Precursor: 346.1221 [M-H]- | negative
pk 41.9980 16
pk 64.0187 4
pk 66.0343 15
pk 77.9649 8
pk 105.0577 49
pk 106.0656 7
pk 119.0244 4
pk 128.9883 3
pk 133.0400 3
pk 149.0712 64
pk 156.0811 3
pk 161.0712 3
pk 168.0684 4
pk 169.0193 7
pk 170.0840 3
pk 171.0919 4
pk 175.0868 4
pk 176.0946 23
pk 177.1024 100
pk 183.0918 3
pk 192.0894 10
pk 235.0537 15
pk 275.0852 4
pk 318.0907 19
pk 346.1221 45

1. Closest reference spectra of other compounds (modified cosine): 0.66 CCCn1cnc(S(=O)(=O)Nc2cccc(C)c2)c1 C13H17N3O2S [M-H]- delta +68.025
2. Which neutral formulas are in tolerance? C18H14FN7 (-0.3 ppm), C10H24ClFN5O3P (+1.3 ppm), C17H21N3O3S (-2.8 ppm), C15H15F2N7O (-3.6 ppm); 37 CHNOPSFCl formulas within 5 ppm
3. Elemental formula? C17H21N3O3S
4. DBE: 9
5. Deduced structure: CCN1CCCn2cc(S(=O)(=O)Nc3cccc(C)c3)cc2C1=O
6. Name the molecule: 2-ETHYL-N-(3-METHYLPHENYL)-1-OXO-1H,2H,3H,4H,5H-PYRROLO[1,2-A][1,4]DIAZEPINE-8-SULFONAMIDE
7. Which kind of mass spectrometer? Orbitrap ID-X
8. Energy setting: NCE 60%
